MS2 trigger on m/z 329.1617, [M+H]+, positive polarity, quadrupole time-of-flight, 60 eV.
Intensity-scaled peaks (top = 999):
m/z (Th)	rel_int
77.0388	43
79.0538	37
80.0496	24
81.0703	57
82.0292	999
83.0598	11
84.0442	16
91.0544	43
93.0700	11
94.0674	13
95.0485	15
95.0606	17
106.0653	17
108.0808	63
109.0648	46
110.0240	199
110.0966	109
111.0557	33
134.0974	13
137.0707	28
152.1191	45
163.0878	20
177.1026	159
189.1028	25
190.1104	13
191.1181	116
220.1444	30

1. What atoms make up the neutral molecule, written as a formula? C17H20N4O3
2. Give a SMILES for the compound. Cc1nocc1C(=O)N1CC2CCCC2(c2nnc(C3CC3)o2)C1
